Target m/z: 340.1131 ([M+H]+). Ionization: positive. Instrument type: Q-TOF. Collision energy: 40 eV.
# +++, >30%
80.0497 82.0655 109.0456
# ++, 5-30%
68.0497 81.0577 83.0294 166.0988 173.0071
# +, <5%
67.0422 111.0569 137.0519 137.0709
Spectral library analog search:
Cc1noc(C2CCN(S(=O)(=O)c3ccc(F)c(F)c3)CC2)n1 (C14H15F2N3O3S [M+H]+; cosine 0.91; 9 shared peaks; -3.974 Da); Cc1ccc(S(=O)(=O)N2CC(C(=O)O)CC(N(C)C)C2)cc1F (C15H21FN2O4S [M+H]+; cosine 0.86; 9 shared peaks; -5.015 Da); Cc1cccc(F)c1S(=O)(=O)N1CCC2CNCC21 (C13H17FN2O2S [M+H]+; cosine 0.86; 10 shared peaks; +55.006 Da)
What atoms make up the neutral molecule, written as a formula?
C15H18FN3O3S
From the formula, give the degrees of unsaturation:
8
Name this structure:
1-(3-fluoro-5-methylbenzenesulfonyl)-4-(3-methyl-1,2,4-oxadiazol-5-yl)piperidine
SMILES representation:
Cc1cc(F)cc(S(=O)(=O)N2CCC(c3nc(C)no3)CC2)c1
